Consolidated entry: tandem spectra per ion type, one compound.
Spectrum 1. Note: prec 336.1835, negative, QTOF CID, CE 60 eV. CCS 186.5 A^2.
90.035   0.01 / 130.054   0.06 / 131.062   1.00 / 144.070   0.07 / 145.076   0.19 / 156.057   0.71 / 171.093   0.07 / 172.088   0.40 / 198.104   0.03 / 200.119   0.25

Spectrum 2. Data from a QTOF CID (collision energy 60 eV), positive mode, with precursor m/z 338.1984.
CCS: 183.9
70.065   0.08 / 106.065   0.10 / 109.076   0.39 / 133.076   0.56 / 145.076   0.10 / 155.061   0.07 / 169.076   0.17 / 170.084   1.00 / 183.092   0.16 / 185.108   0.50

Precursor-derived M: 337.1908 from 336.1835 as [M-H]-, 337.1911 from 338.1984 as [M+H]+.
Formula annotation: C19H23N5O
Main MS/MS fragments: from the [M+H]+ precursor, 185.108 C12H13N2+; 170.084 C11H10N2+; 169.076 C11H9N2+; 133.076 C8H9N2+; 109.076 C6H9N2+
SMILES: Cc1ccc2[nH]c(C3CCCN3C(=O)Cc3c(C)n[nH]c3C)nc2c1
